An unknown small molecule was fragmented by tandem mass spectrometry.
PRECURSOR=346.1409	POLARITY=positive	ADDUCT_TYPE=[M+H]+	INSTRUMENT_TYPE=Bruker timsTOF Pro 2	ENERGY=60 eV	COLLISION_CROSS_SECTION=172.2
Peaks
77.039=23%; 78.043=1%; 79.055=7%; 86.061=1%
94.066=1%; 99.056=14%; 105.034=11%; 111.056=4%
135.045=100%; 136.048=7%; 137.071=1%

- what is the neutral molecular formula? C17H19N3O5
- Propose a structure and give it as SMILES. Cn1cc(OC2COCC2NC(=O)Cc2ccc3c(c2)OCO3)cn1
